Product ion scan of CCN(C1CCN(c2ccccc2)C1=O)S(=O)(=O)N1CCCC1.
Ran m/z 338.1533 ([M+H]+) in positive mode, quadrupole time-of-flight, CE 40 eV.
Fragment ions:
strong (>30%): 84.0819 [C5H10N+] 106.0662 [C7H8N+] 134.0279 [C4H8NO2S+] 160.0763 [C10H10NO+] 161.0839 [C10H11NO+] 203.1185 [C12H15N2O+] 239.0857 [C11H15N2O2S+]
medium (5-30%): 82.0663 [C5H8N+] 98.0613 [C5H8NO+] 120.0815 [C8H10N+] 175.0877 [C10H11N2O+] 267.0804 [C12H15N2O3S+]
